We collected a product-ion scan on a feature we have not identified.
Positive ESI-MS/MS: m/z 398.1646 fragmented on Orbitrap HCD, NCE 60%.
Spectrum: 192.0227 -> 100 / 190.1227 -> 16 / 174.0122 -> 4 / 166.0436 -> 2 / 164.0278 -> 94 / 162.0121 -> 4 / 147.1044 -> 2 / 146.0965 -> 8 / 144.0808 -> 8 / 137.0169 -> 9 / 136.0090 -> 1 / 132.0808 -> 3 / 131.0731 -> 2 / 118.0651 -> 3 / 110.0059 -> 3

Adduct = [M+H]+
Neutral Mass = 397.1572
Precursor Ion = C20H24N5O2S+
Fragments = 192.0227 C8H6N3OS+, 190.1227 C12H16NO+, 164.0278 C7H6N3S+, 144.0808 C10H10N+, 137.0169 C6H5N2S+
Formula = C20H23N5O2S
Rdbe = 12
Groups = amide, aniline nitrogen, benzene ring, morpholine, thiophene
Smiles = CNc1c(C(=O)NCCc2ccccc2N2CCOCC2)sc2nccnc12
